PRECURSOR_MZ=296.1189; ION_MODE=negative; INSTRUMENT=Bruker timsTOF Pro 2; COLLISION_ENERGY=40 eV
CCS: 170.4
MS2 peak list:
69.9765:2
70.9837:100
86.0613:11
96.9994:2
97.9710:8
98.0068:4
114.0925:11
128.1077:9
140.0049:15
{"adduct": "[M-H]-", "formula": "C12H19N5O2S", "groups": "amide, urea", "smiles": "CC(C)C(=O)N1CCCN(C(=O)Nc2cnns2)CC1"}
